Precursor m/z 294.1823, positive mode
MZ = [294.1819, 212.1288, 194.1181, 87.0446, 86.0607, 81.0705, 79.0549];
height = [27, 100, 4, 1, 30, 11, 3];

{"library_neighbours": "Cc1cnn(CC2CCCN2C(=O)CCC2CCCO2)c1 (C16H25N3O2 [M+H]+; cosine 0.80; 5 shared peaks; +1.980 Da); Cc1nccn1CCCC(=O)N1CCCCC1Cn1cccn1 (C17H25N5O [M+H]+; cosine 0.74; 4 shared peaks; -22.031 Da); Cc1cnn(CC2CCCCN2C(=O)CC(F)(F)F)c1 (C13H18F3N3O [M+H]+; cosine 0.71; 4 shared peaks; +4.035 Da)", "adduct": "[M+H]+", "formula": "C15H23N3O3", "precursor_ion": "C15H24N3O3+", "fragments": "212.1288 C11H18NO3+; 86.0607 C4H8NO+; 81.0705 C6H9+", "smiles": "Cc1nccn1CCCC(=O)NC1CCC(C(=O)O)CC1", "name": "4-[4-(2-methyl-1H-imidazol-1-yl)butanamido]cyclohexane-1-carboxylic acid", "instrument": "Bruker timsTOF Pro 2", "collision_energy": "20/40/60 eV combined"}
